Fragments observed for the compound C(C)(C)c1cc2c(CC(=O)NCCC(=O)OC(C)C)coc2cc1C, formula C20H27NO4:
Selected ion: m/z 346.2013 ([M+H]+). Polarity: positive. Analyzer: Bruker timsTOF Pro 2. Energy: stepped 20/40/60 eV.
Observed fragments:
mz:90.0554; abundance:0.192; annotation:C3H8NO2+ / mz:115.0548; abundance:0.099; annotation:C9H7+ / mz:117.0702; abundance:0.124; annotation:C9H9+ / mz:129.0702; abundance:0.090; annotation:C10H9+ / mz:143.0859; abundance:0.049; annotation:C11H11+ / mz:145.0654; abundance:0.883; annotation:C10H9O+ / mz:159.0809; abundance:0.099; annotation:C11H11O+ / mz:171.0811; abundance:0.046; annotation:C12H11O+ / mz:172.0889; abundance:0.261; annotation:C12H12O+ / mz:173.0601; abundance:0.288; annotation:C11H9O2+ / mz:174.0924; abundance:0.063; annotation:C11H12NO+ / mz:187.1124; abundance:1.000; annotation:C13H15O+ / mz:202.0870; abundance:0.219; annotation:C12H12NO2+ / mz:215.1071; abundance:0.282; annotation:C14H15O2+ / mz:244.0975; abundance:0.279; annotation:C14H14NO3+ / mz:244.1339; abundance:0.334; annotation:C15H18NO2+ / mz:262.1081; abundance:0.314; annotation:C14H16NO4+ / mz:286.1447; abundance:0.945; annotation:C17H20NO3+ / mz:304.1553; abundance:0.477; annotation:C17H22NO4+ / mz:346.2021; abundance:0.078; annotation:C20H28NO4+
